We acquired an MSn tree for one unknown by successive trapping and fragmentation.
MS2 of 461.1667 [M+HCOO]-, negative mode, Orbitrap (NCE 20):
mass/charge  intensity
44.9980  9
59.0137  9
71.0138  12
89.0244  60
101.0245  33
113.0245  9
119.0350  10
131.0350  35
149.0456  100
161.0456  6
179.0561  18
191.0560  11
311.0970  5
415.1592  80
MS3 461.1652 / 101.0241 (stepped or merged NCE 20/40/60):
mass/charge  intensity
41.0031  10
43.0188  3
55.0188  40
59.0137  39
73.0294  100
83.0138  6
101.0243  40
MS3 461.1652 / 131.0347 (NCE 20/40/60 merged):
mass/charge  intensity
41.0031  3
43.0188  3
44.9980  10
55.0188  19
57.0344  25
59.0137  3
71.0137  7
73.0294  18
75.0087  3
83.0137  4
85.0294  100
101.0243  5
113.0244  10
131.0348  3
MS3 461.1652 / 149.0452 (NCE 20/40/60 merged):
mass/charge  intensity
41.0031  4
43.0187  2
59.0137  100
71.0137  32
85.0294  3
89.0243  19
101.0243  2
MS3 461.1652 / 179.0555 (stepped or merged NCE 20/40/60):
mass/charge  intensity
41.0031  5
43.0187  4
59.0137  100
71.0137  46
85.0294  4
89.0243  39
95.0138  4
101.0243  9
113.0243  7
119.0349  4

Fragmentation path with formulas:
C20H29O12-, minus C16H24O9 gives C4H5O3-
C20H29O12-, minus C15H22O8 gives C5H7O4-
C20H29O12-, minus C15H20O7 gives C5H9O5-
C20H29O12-, minus C14H18O6 gives C6H11O6-
Predicted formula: C19H28O10. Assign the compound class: Organic oxygen compounds > Organooxygen compounds > Carbohydrates and carbohydrate conjugates. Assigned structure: O1CC(O)C(O)C(O)C1OC1C(OCCc2ccccc2)OC(CO)C(O)C1O.
